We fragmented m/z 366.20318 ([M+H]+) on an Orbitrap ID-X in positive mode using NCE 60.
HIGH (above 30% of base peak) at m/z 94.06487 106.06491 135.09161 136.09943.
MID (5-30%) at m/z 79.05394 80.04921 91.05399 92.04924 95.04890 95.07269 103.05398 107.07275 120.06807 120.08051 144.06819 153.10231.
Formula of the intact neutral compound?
C19H23N7O
Resolved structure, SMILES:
Cc1nnnn1C(Cc1ccccc1)C(=O)NCc1cccc(N(C)C)n1
